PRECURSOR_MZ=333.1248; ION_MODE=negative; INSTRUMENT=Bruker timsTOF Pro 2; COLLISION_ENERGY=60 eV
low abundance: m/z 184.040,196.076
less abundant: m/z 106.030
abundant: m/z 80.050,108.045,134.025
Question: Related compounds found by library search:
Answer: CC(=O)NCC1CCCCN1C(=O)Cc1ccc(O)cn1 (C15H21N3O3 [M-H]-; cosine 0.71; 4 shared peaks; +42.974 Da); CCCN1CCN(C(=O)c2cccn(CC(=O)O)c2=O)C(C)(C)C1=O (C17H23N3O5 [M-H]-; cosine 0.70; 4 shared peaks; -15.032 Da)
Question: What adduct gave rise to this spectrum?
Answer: [M-H]-
Question: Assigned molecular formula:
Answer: C20H18N2O3
Question: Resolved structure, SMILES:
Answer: N(C(=O)c1ccn(C)c(=O)c1)c1ccc(Oc2ccc(C)cc2)cc1
